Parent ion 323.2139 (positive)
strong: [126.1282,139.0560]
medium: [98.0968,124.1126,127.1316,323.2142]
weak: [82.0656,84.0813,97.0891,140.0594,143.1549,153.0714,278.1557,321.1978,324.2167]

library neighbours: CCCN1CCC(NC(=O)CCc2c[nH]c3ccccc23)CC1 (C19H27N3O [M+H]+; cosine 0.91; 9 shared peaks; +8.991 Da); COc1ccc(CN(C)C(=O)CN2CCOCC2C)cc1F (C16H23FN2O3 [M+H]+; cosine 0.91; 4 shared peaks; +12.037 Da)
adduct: [M+H]+
candidate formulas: C15H28F2N2O3 (-0.5 ppm), C11H27FN8S (+0.9 ppm), C18H27FN2O2 (+3.0 ppm), C11H24F2N8O (+7.8 ppm), C16H35O2PS (-9.0 ppm); 18 CHNOPSFCl formulas within 10 ppm
formula: C18H27FN2O2
precursor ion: C18H28FN2O2+
fragments: 139.0560 C8H8FO+; 126.1282 C8H16N+; 124.1126 C8H14N+
smiles: CCN1CCC(CNC(=O)CCc2ccc(OC)c(F)c2)CC1
instrument: Bruker timsTOF Pro 2
collision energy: 40 eV
ccs: 166.0
